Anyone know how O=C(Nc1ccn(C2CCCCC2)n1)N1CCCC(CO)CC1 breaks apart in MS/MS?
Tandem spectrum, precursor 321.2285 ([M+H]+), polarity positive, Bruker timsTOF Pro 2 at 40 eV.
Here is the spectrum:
30-100%	110.0352, 112.1125, 130.1232
5-30%	83.0860, 88.0397, 95.0858, 138.0921, 156.1025, 239.1508
0-5%	70.0656, 84.0560, 114.0554, 192.1139
